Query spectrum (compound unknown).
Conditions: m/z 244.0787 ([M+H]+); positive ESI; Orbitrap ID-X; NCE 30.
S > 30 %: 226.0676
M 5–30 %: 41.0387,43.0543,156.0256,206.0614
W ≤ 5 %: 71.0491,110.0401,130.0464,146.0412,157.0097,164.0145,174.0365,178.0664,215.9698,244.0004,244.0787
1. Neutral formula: C11H11F2NO3
2. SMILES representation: CC(C)C(=O)Nc1cc(C(=O)O)c(F)cc1F
3. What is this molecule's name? 2,4-difluoro-5-(2-methylpropanamido)benzoic acid
